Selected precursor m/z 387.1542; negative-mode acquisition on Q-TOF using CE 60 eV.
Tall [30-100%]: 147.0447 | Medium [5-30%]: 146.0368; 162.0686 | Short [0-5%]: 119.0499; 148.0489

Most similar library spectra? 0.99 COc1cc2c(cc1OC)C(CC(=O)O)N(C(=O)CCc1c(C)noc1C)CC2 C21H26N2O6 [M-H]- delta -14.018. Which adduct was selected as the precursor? [M-H]-. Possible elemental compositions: C15H25ClN6O4 (-2.8 ppm), C23H29ClOS (-3.3 ppm), C20H24N2O6 (-5.0 ppm), C16H23ClF2N6O (+6.4 ppm), C13H22ClFN10O (-9.2 ppm); 113 CHNOPSFCl formulas within 10 ppm. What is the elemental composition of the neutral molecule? C20H24N2O6. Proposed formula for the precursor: C20H23N2O6-. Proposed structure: COc1cc2c(cc1OC)C(CC(=O)O)N(C(=O)Cc1c(C)noc1C)CC2.
